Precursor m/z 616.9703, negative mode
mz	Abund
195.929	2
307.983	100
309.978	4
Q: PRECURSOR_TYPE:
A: [2M-H]-
Q: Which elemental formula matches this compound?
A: C10H12ClNO4S2
Q: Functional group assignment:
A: carboxylic acid; sulfonamide; thiophene; aryl chloride
Q: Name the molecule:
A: 1-(5-chlorothiophene-2-sulfonamido)cyclopentane-1-carboxylic acid
Q: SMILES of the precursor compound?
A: O=C(O)C1(NS(=O)(=O)c2ccc(Cl)s2)CCCC1
Q: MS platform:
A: Bruker timsTOF Pro 2
Q: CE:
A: 20 eV
Q: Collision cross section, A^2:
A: 222.4
